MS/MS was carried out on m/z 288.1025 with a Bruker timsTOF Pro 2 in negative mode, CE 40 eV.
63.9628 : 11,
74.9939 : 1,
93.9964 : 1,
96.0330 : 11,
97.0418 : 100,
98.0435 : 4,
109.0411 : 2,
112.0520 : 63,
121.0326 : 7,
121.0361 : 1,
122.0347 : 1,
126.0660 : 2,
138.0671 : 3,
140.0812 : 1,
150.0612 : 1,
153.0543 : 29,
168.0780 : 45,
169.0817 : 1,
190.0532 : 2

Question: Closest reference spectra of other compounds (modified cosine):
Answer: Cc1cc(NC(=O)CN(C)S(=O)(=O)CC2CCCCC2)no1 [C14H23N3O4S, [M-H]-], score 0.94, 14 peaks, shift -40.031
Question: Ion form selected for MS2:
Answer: [M-H]-
Question: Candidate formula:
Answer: C11H19N3O4S
Question: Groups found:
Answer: amide; sulfonamide
Question: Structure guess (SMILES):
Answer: CN(CC(=O)Nc1cc(C)on1)S(=O)(=O)CCCC
